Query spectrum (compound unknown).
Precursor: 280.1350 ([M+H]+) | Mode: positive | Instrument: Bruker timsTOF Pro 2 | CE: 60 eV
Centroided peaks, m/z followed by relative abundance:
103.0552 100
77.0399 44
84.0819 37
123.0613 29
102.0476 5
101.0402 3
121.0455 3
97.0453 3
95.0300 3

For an [M+H]+ ion, the uncharged species has mass 280.1350 - 1.0073 = 279.1277 Da.
Formula: C15H18FNO3, +2.3 ppm, RDBE 7 (one of 18 candidates at 10 ppm).
Breaking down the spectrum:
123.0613 C8H8F+, loss of C7H11NO3
121.0455 C8H6F+, loss of C7H13NO3
97.0453 C6H6F+, loss of C9H13NO3
84.0819 C5H10N+, loss of C10H9FO3; tetrahydropyridinium (piperidine type)
Give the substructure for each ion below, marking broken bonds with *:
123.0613 *C(C)c1ccccc1F
121.0455 *C(C)c1ccccc1F
97.0453 *c1ccccc1F
84.0819 *C1CCCCN1*
Output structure CC(C(=O)N1CCCCC1C(=O)O)c1ccccc1F, formula C15H18FNO3.
